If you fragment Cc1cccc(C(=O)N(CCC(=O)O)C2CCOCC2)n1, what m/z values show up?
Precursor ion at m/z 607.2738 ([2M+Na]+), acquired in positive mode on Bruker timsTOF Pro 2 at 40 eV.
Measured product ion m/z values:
160.0380:38 "C7H7NNaO2+";
178.0832:5 "C8H13NNaO2+";
178.0883:2;
315.1318:100 "C15H20N2NaO4+"
